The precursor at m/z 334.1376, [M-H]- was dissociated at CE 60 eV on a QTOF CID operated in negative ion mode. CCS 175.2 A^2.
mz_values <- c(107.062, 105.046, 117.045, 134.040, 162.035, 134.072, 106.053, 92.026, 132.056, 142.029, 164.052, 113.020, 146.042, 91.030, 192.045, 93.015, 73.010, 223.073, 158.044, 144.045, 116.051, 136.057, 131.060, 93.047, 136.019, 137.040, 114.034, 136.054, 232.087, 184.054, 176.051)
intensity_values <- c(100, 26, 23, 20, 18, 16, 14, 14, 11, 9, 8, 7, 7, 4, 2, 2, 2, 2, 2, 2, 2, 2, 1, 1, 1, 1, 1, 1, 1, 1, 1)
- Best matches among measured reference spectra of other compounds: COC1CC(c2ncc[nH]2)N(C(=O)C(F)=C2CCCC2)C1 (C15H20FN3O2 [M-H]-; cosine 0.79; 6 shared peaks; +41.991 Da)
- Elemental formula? C17H19F2N3O2
- Formula, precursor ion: C17H18F2N3O2-
- For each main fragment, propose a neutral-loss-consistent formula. 134.072 C7H8N3-; 134.040 C8H5FN-; 117.045 C7H5N2-; 107.062 C6H7N2-; 106.053 C6H6N2-
- Top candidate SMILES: c1cnc(C2CC(OC)CN2C(=O)CCc2cccc(F)c2F)[nH]1
